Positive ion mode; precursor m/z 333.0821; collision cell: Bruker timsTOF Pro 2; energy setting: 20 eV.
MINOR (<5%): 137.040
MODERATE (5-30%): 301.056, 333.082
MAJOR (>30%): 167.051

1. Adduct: [M+H]+
2. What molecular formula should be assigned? C15H13FN4O2S
3. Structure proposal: COC(=O)c1ccc(F)c(CSc2ncnc3c2cnn3C)c1
4. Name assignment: methyl 4-fluoro-3-[({1-methyl-1H-pyrazolo[3,4-d]pyrimidin-4-yl}sulfanyl)methyl]benzoate
